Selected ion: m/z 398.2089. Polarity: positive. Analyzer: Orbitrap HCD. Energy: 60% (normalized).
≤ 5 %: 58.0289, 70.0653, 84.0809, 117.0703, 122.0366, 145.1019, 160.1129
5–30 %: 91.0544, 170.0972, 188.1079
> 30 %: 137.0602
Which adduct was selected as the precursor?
[M+H]+
Formula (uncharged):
C22H27N3O4
Proposed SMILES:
COc1cc(CNC(=O)N2CCCC2Cc2ccccc2)ccc1OCC(N)=O
